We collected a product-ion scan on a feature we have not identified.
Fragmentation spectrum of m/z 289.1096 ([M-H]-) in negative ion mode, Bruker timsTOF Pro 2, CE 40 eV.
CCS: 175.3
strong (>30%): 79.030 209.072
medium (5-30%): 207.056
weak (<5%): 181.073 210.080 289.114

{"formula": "C17H14N4O", "smiles": "O=C(Nc1ccc(Cc2ccncc2)cc1)c1ccnnc1"}
